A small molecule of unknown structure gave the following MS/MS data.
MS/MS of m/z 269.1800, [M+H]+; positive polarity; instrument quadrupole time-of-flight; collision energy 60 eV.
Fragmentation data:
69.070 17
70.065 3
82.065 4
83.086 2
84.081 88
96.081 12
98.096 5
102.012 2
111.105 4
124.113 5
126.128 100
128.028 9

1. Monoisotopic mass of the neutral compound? 268.1722
2. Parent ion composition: C13H25N4S+
3. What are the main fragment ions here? 128.028 C4H6N3S+, 126.128 C8H16N+, 124.113 C8H14N+, 111.105 C7H13N+, 98.096 C6H12N+, 96.081 C6H10N+, 84.081 C5H10N+, 69.070 C5H9+
4. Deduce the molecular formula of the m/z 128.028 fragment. C4H6N3S+
5. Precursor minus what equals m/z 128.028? C9H19N
6. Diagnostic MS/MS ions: 84.081 = tetrahydropyridinium (piperidine type)
7. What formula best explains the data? C13H24N4S
8. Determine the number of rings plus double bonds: 4
9. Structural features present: tertiary amine, thioether, piperidine
10. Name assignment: 4-methyl-1-(2-{[4-(propan-2-yl)-4H-1,2,4-triazol-3-yl]sulfanyl}ethyl)piperidine
11. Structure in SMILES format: CC1CCN(CCSc2nncn2C(C)C)CC1
